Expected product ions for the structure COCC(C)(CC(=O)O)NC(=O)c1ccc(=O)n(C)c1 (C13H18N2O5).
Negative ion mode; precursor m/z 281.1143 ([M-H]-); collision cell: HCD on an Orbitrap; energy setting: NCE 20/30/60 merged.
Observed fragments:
151.0506	1000
281.1138	842
41.9980	766
205.0973	65
249.0869	62
59.0133	49
221.0932	28
108.0449	25
